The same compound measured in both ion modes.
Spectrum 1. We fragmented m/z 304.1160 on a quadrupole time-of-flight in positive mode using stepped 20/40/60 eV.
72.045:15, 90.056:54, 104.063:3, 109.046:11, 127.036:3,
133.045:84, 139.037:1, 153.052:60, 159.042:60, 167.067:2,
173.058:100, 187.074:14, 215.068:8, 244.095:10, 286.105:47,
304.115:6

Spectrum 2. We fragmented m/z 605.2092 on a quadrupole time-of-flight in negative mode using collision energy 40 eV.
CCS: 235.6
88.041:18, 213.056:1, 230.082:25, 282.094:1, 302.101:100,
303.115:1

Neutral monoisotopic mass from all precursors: 303.1087 from 304.1160 as [M+H]+; 303.1082 from 605.2092 as [2M-H]-.
{"formula": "C14H16F3NO3", "fragments": "from the [2M-H]- precursor, 302.101 C14H15F3NO3-, 88.041 C3H6NO2-", "smiles": "CC(CC(=O)NCCC(=O)O)c1ccc(C(F)(F)F)cc1"}
